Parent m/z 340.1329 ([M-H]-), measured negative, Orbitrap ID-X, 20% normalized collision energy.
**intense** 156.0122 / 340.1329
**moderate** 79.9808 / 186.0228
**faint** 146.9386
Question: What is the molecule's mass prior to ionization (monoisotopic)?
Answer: 341.1409
Question: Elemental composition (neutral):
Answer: C15H23N3O4S
Question: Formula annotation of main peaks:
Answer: 186.0228 C7H8NO3S-, 156.0122 C6H6NO2S-, 79.9808 H2NO2S-
Question: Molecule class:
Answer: Benzenoids > Benzene and substituted derivatives > Benzenesulfonamides
Question: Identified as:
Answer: Levosulpiride
Question: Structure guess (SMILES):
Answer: CCN1CCCC1CNC(=O)c1cc(S(N)(=O)=O)ccc1OC
